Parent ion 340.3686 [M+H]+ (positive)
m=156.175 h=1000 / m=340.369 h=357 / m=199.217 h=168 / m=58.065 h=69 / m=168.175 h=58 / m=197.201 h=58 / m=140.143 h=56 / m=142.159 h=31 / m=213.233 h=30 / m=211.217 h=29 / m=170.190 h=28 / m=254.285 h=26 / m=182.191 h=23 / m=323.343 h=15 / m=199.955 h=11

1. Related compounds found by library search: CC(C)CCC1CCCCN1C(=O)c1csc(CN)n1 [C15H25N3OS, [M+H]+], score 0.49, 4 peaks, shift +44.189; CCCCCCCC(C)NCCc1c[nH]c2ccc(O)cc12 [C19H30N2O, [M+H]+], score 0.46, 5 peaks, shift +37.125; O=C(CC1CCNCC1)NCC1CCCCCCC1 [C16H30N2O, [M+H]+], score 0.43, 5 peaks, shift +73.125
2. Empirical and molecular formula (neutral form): C21H45N3
3. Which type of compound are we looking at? Organoheterocyclic compounds / Diazinanes
4. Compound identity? hexetidine
5. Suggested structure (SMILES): C1N(CC(CC)CCCC)CN(CC(CC)CCCC)CC1(C)N
6. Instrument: Orbitrap ID-X
7. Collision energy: NCE 20
